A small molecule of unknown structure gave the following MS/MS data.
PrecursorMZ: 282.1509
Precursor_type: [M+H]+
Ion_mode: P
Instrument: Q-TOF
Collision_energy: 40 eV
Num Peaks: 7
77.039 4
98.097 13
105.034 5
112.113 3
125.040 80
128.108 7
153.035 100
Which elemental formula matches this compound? C15H20FNO3. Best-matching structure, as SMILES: O=C(O)c1ccc(CN2CCCCCC2CO)cc1F.
